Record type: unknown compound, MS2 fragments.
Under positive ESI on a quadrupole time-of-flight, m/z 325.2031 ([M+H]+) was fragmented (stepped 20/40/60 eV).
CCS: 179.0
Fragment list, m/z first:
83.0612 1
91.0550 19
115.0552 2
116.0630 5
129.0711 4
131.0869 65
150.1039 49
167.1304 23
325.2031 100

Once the [M+H]+ adduct is accounted for, M = 325.2031 - 1.0073 = 324.1958 Da.
Formula: C19H24N4O, +2.5 ppm, RDBE 10 (one of 24 candidates at 10 ppm).
Peak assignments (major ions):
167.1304 C8H15N4+, loss of C11H10O
150.1039 C8H12N3+, loss of C11H13NO
131.0869 C10H11+, loss of C9H14N4O
129.0711 C10H9+, loss of C9H16N4O
116.0630 C9H8+, loss of C10H17N4O
91.0550 C7H7+, loss of C12H18N4O; benzyl/tropylium
Substructure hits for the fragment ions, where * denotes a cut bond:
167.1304 *NC1CCCn2nc(CC)nc21
150.1039 *C1CCCn2nc(CC)nc21
131.0869 *C1CCCc2ccccc21
129.0711 *C1CCCc2ccccc21
This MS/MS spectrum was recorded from CCc1nc2n(n1)CCCC2NC(=O)C1CCCc2ccccc21, which has the formula C19H24N4O.
